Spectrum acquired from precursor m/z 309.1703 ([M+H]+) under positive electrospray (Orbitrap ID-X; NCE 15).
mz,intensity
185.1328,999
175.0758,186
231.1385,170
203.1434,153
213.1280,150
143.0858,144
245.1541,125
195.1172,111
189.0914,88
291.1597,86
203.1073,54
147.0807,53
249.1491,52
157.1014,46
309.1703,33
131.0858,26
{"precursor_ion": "C17H25O5+", "formula": "C17H24O5", "rdbe": "6", "smiles": "O=C(C)OCCCC(C)C1=C(C)CC2OC(=O)C(=C)C2C1O", "name": "Inulicin", "main_genus": "Pentanema"}
